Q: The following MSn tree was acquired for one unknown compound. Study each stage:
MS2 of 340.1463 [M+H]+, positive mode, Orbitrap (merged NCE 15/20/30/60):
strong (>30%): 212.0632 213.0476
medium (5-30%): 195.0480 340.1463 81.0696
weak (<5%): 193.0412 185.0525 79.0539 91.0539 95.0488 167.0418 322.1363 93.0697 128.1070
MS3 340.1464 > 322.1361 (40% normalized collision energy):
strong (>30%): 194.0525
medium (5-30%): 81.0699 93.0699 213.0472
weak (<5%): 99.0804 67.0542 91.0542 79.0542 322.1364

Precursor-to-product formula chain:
C16H20F2N3O3+ -(H2O)-> C16H18F2N3O2+
Formula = C16H19F2N3O3
Smiles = O=C(NC1(CCO)CCOCC1)c1cccc2[nH]c(C(F)F)nc12
